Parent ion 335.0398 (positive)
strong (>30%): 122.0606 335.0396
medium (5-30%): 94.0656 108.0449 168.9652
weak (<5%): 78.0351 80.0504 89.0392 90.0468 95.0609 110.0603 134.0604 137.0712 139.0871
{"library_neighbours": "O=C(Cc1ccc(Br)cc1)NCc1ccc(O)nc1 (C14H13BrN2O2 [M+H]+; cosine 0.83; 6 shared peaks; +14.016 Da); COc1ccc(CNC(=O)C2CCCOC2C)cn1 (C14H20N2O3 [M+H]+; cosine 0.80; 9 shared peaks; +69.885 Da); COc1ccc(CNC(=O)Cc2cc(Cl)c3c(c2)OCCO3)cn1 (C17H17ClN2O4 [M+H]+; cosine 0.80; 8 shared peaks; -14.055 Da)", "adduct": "[M+H]+", "neutral_mass": "334.0317", "formula": "C15H15BrN2O2", "fragments": "168.9652 C7H6Br+, 122.0606 C7H8NO+, 108.0449 C6H6NO+, 94.0656 C6H8N+", "smiles": "COc1ccc(CNC(=O)Cc2ccccc2Br)cn1", "instrument": "Bruker timsTOF Pro 2", "collision_energy": "20/40/60 eV combined", "ccs": "167.2"}
